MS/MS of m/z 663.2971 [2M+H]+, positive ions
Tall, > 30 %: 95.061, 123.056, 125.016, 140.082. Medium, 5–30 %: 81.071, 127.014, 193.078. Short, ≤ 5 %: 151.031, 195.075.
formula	C18H22ClN3O
diagnostic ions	125.016 = chlorobenzyl
name	N-[1-(4-chlorophenyl)cyclohexyl]-2-(5-methyl-1H-pyrazol-3-yl)acetamide
smiles	Cc1cc(CC(=O)NC2(c3ccc(Cl)cc3)CCCCC2)n[nH]1
instrument	Bruker timsTOF Pro 2
collision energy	60 eV
ccs	247.8
